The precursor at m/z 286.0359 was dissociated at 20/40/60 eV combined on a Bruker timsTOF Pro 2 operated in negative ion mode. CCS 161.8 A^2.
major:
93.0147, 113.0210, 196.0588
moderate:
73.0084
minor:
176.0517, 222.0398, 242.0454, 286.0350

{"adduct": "[M-H]-", "formula": "C12H11F2NO3S", "name": "3-(2,5-difluorobenzamido)thiolane-3-carboxylic acid", "smiles": "O=C(NC1(C(=O)O)CCSC1)c1cc(F)ccc1F"}
